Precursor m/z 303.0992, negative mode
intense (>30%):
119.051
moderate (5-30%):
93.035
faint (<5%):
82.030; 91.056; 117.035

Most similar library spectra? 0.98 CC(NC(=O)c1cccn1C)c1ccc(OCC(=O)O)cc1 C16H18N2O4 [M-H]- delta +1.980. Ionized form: [M-H]-. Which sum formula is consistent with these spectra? C15H16N2O5. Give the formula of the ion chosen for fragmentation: C15H15N2O5-. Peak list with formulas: 119.051 C8H7O-; 93.035 C6H5O-. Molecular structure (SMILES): Cc1ocnc1C(=O)NC(C)c1ccc(OCC(=O)O)cc1. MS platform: Bruker timsTOF Pro 2. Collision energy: 60 eV. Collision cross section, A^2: 187.7.
